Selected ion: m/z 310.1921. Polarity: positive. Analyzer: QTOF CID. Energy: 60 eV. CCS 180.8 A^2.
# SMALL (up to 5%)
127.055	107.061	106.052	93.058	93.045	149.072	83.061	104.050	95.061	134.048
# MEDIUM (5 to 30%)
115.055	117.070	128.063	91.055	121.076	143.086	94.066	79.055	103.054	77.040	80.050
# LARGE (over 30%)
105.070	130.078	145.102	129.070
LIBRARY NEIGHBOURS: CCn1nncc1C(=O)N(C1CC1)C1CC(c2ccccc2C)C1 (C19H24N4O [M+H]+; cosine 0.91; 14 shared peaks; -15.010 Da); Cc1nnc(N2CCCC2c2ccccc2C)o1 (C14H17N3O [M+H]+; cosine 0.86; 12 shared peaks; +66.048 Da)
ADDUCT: [M+H]+
FORMULA: C19H23N3O
PRECURSOR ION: C19H24N3O+
SMILES: c12cc(C)ccc1CCCC2NC(=O)C1CC1c1cnn(C)c1
